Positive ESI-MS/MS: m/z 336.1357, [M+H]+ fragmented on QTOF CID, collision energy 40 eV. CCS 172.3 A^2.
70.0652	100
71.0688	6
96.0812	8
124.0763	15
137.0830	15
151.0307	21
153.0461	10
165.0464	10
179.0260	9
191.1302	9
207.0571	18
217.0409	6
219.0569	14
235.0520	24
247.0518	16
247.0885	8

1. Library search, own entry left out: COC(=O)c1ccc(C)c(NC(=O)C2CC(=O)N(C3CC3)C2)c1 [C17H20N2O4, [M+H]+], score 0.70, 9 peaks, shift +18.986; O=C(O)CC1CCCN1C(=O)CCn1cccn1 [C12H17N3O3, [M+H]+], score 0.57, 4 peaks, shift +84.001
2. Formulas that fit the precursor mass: C16H18FN3O4 (+0.9 ppm), C19H17F4N (-3.8 ppm), C10H19FN7O3P (+3.9 ppm), C7H17F4N9S (+6.1 ppm), C11H24F2NO6P (-7.5 ppm); 58 CHNOPSFCl formulas within 10 ppm
3. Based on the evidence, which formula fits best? C16H18FN3O4
4. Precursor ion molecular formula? C16H19FN3O4+
5. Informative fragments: 70.0652 = pyrrolinium (proline/pyrrolidine immonium)
6. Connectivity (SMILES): C(=O)(Nc1cc(NC(=O)C2CC(=O)N(C3CC3)C2)ccc1F)OC
7. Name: methyl N-[5-(1-cyclopropyl-5-oxopyrrolidine-3-amido)-2-fluorophenyl]carbamate
